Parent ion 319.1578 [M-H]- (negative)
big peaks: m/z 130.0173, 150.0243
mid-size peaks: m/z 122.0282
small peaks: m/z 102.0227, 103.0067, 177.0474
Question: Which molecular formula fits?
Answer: C16H21FN4O2
Question: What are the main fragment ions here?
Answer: 177.0474 C9H6FN2O-; 150.0243 C7H3FN2O-; 130.0173 C7H2N2O-; 122.0282 C6H3FN2-
Question: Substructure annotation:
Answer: amide; tertiary amine; benzene ring; piperidine; aryl fluoride
Question: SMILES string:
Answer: CN(C)C(=O)CN1CCC(Nc2nc3c(F)cccc3o2)CC1
Question: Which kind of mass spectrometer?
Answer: Bruker timsTOF Pro 2
Question: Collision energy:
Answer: 60 eV
Question: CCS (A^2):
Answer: 183.3
